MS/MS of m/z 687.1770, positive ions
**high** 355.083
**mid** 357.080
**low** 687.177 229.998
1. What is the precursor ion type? [2M+Na]+
2. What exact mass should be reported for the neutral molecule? 332.0928
3. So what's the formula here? C17H17ClN2O3
4. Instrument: Bruker timsTOF Pro 2
5. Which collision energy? stepped 20/40/60 eV
6. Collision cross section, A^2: 240.2
